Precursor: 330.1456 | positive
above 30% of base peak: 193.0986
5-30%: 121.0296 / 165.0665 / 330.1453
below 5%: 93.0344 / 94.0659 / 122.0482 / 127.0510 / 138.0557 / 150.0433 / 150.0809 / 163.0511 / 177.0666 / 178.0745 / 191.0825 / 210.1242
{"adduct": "[M+H]+", "neutral_mass": "329.1376", "formula": "C17H19N3O4", "fragments": "193.0986 C10H13N2O2+, 165.0665 C8H9N2O2+, 121.0296 C7H5O2+", "smiles": "COc1cnc(C2(NC(=O)c3ccccc3O)CCCC2)[nH]c1=O", "instrument": "Bruker timsTOF Pro 2", "collision_energy": "20/40/60 eV combined", "ccs": "178.2"}
